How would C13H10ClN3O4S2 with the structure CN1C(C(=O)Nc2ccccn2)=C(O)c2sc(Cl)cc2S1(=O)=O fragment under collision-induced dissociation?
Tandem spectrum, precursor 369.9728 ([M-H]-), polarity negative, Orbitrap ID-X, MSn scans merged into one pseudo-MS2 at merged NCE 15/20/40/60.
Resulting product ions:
80.980 14 C4HS-
93.046 19 C5H5N2-
94.996 22
150.002 49 C7H4NOS-
170.955 36
185.978 57 C7H5ClNOS-
306.010 100 C13H9ClN3O2S-
369.971 7 C13H9ClN3O4S2-
